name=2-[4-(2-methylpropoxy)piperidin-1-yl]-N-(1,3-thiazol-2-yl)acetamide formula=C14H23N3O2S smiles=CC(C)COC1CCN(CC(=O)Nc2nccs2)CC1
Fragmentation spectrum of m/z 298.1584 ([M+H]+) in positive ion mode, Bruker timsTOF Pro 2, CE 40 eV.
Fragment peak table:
    (70.065 9)
    (84.081 4)
    (96.081 15)
    (98.097 70)
    (101.017 6)
    (113.017 6)
    (114.092 100)
    (124.076 5)
    (170.155 20)
    (198.150 8)
CCS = 175.2
